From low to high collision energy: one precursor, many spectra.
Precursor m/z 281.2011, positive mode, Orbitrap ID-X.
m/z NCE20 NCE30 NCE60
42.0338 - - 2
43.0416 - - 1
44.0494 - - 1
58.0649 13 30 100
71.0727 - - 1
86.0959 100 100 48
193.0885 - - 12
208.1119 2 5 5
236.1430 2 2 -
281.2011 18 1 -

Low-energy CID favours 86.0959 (C5H12N+), whereas high-energy CID favours 58.0649 (C3H8N+).
ADDUCT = [M+H]+
FRAGMENTS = 193.0885 C14H11N+; 86.0959 C5H12N+; 58.0649 C3H8N+
FORMULA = C19H24N2
CLASS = Dibenzazepines
NAME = imipramine
SMILES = CN(C)CCCN1c2ccccc2CCc2ccccc21
